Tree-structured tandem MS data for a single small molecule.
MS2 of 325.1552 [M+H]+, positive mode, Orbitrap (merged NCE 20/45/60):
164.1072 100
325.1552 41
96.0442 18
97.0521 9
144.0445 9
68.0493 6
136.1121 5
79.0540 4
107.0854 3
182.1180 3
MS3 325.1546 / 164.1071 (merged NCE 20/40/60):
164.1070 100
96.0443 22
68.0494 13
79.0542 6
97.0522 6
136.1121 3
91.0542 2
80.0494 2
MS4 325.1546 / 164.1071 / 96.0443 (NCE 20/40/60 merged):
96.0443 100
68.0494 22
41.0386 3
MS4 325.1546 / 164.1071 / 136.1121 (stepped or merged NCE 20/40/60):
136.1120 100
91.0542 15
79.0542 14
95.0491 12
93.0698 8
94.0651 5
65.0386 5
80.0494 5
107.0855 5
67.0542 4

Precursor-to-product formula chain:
C19H21N2O3+, minus C9H7NO2 gives C10H14NO+, minus C5H8 gives C5H6NO+
C19H21N2O3+, minus C9H7NO2 gives C10H14NO+, minus CO gives C9H14N+
Q: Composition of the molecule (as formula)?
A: C19H20N2O3
Q: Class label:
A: Indoles and derivatives / Indolecarboxylic acids and derivatives
Q: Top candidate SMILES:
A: O=C(OC1CC2CC3CC(C1)N2CC3=O)c1c[nH]c2ccccc12
Q: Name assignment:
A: dolasetron
